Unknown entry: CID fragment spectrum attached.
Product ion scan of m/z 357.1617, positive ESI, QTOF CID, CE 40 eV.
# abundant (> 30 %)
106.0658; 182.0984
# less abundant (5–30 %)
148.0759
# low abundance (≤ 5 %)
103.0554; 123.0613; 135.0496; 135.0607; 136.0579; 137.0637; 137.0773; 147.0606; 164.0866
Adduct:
[M+H]+
Write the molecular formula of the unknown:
C20H21FN2O3
Translate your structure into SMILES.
CC(=O)Nc1ccc(CC(=O)N2CCOC(c3ccc(F)cc3)C2)cc1
Chemical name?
N-(4-{2-[2-(4-fluorophenyl)morpholin-4-yl]-2-oxoethyl}phenyl)acetamide
